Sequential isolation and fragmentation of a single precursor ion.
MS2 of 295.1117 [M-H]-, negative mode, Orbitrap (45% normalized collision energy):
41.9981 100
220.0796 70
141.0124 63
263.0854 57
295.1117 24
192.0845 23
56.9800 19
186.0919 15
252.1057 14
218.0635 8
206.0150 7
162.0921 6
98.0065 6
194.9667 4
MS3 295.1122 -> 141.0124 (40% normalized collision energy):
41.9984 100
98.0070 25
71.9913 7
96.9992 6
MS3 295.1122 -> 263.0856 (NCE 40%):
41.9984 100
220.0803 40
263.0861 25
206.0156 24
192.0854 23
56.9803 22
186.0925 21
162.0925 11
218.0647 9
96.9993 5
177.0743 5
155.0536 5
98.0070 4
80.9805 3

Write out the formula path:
C14H19N2O3S- -(C9H14O2)-> C5H5N2OS-
C14H19N2O3S- -(CH4O)-> C13H15N2O2S-
Q: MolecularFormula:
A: C14H20N2O3S
Q: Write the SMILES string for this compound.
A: COC1(C(=O)Nc2csc(C(N)=O)c2)CCCCCC1
